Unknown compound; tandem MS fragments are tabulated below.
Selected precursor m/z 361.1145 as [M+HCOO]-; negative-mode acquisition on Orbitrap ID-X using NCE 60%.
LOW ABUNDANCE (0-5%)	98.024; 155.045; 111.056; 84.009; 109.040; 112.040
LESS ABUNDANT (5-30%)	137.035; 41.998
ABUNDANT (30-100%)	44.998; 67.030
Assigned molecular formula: C15H16N4O4
Substructure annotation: amide; imide; furan; pyrazole
Assigned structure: O=C(CN1C(=O)CCC1=O)NCC(c1ccco1)n1cccn1
